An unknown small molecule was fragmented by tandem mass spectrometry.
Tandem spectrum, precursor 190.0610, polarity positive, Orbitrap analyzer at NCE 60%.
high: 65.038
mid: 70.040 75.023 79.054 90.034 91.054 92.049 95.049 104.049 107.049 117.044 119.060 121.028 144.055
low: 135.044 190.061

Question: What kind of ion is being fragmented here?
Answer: [M+H]+
Question: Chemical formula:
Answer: C9H7N3O2
Question: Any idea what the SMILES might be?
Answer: O=C(O)c1cccc(-n2cncn2)c1
